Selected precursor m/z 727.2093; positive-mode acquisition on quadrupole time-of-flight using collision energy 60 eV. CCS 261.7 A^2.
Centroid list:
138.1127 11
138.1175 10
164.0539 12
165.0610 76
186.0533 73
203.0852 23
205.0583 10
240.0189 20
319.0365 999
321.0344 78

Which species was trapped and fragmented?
[2M+Na]+
Exact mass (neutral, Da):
352.1093
Looking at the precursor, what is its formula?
C32H40N4NaO10S2+
Formula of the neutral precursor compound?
C16H20N2O5S
Index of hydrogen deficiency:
8
Detected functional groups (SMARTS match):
ester; methoxy; thioether; benzene ring
Putative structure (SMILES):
COc1cc(OC)cc(-c2nnc(SCC(=O)OC(C)(C)C)o2)c1
Chemical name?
tert-butyl 2-{[5-(3,5-dimethoxyphenyl)-1,3,4-oxadiazol-2-yl]sulfanyl}acetate
